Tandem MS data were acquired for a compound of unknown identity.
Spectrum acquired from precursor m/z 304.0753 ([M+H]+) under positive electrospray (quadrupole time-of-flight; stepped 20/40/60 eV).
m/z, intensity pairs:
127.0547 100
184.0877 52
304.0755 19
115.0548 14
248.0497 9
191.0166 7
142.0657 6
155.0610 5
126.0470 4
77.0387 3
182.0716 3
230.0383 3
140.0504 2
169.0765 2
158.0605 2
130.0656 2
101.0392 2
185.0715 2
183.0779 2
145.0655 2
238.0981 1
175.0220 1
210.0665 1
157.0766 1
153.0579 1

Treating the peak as [M+H]+ leaves a neutral of 304.0753 - 1.0073 = 303.0680 Da.
Mass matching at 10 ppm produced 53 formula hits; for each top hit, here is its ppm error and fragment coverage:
C14H13N3O3S +0.9 ppm, 100%
C7H19ClN5O2PS -1.8 ppm, 97%
C9H8F3N7O2 -3.7 ppm, 96%
C8H14N7O2PS +4.3 ppm, 100%
C12H18NO4PS -4.6 ppm, 99%
Tied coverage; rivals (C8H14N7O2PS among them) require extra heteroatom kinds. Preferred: C14H13N3O3S, +0.9 ppm, RDBE 10.
Sub-formulas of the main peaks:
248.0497 C11H10N3O2S+, loss of C3H4O
191.0166 C10H7O2S+, loss of C4H7N3O
127.0547 C10H7+, loss of C4H7N3O3S
126.0470 C10H6+, loss of C4H8N3O3S
The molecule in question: N-(5-ethyl-1,2,4-oxadiazol-3-yl)naphthalene-2-sulfonamide (C14H13N3O3S), SMILES CCc1nc(NS(=O)(=O)c2ccc3ccccc3c2)no1.
